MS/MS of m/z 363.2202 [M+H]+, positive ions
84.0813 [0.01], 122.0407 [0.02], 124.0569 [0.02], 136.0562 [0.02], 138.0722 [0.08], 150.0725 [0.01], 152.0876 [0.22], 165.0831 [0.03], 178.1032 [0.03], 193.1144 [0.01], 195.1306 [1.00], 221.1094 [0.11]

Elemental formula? C19H27FN4O2
Top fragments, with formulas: 221.1094 C12H14FN2O+, 195.1306 C11H16FN2+, 152.0876 C9H11FN+
Rings/DBs: 8
Q: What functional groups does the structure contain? amide; aniline nitrogen; urea; benzene ring; piperidine; piperazine; aryl fluoride
Structure, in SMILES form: CC(=O)N1CCC(NC(=O)N2CCN(c3ccccc3F)CC2C)CC1
Which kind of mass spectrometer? Bruker timsTOF Pro 2
CE: stepped 20/40/60 eV
CCS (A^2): 177.1
